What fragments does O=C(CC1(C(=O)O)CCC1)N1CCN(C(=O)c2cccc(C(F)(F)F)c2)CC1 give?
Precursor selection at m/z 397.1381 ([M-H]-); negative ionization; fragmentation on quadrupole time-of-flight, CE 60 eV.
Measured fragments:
m/z: 67.0192 Int.: 2 <C4H3O->
m/z: 95.0502 Int.: 16 <C6H7O->
m/z: 110.0610 Int.: 7 <C6H8NO->
m/z: 111.0090 Int.: 55 <C5H3O3->
m/z: 111.0806 Int.: 2
m/z: 136.0394 Int.: 2 <C7H6NO2->
m/z: 138.0918 Int.: 9 <C8H12NO->
m/z: 145.0268 Int.: 100 <C7H4F3->
m/z: 197.0708 Int.: 3 <C12H9N2O->
Collision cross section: 193.8
